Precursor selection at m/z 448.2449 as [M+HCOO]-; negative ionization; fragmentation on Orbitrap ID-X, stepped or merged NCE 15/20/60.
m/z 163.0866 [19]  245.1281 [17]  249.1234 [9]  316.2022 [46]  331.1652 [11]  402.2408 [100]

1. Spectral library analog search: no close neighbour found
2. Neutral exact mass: 403.2471
3. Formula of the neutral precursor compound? C22H33N3O4
4. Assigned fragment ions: 402.2408 C22H32N3O4-, 331.1652 C18H23N2O4-, 316.2022 C18H26N3O2-, 249.1234 C13H17N2O3-
5. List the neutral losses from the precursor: CH2O2 (formic acid from the adduct) to 402.2408
6. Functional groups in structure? ester, amide, piperidine, pyrrolidine
7. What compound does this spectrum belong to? PROPAN-2-YL 2,4-DIMETHYL-5-{4-[2-OXO-2-(PYRROLIDIN-1-YL)ETHYL]PIPERIDINE-1-CARBONYL}-1H-PYRROLE-3-CARBOXYLATE
8. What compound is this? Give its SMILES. Cc1[nH]c(C(=O)N2CCC(CC(=O)N3CCCC3)CC2)c(C)c1C(=O)OC(C)C
